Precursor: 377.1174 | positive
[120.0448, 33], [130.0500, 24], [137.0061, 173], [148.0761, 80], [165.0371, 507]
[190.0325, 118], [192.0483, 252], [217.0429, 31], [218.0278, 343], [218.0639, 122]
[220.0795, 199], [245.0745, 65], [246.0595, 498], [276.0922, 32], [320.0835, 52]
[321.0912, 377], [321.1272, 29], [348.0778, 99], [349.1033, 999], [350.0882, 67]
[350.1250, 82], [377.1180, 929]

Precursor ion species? [M+H]+
Candidate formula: C18H20N2O5S
rdbe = 10
Q: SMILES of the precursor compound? C(C)Oc1ccc(-c2nc(C)c(C(=O)N3CCOC(C(=O)O)C3)s2)cc1
MS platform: Bruker timsTOF Pro 2
CE: 40 eV
CCS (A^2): 190.0
